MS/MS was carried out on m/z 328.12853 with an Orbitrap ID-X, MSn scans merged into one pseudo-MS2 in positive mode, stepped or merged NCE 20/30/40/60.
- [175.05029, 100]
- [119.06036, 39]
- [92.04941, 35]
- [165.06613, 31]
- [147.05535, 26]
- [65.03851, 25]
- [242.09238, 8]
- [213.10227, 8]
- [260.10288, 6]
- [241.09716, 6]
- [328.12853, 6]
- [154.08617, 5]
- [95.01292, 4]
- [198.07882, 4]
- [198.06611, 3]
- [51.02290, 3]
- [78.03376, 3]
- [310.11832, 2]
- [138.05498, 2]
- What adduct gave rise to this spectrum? [M+H]+
- Exact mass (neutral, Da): 327.1219
- Candidate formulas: C17H17N3O4 (-2.0 ppm), C10H17N9O2S (-4.1 ppm), C11H23Cl2N5O2 (-5.0 ppm); 26 CHNOPSFCl formulas within 5 ppm
- Formula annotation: C17H17N3O4
- Formula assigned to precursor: C17H18N3O4+
- Which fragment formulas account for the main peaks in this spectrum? 175.05029 C9H7N2O2+, 147.05535 C8H7N2O+, 119.06036 C7H7N2+, 92.04941 C6H6N+, 65.03851 C5H5+
- Rings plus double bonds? 11
- Can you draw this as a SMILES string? N1(C(=O)c2ccc3[nH]c(=O)n(C)c3c2)CCOC(c2ccco2)C1
